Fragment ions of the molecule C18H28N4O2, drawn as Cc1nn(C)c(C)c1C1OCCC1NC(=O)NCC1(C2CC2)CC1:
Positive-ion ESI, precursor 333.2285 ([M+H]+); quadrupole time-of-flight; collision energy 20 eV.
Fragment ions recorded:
129.0668 (5, C5H9N2O2+), 166.1346 (3, C9H16N3+), 178.1349 (5, C10H16N3+), 196.1452 (100, C10H18N3O+), 222.1246 (8, C11H16N3O2+), 223.1448 (29, C12H19N2O2+), 239.1510 (5, C11H19N4O2+), 333.2299 (16, C18H29N4O2+)
CCS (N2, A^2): 185.7
